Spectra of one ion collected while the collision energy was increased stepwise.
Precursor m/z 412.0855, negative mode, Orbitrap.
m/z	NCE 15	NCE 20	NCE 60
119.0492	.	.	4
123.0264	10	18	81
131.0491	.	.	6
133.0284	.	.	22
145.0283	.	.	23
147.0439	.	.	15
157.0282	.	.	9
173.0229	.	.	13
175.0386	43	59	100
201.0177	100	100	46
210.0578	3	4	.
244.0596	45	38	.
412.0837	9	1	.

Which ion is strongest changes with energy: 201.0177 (C11H5O4-) at the low end, 175.0386 (C10H7O3-) at the high end.
{"adduct": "[M-H]-", "formula": "C21H19NO6S", "smiles": "O=C(Cc1cc(=O)oc2cc(O)ccc12)NC(CSCc1ccccc1)C(=O)O", "name": "EiM07-29661"}
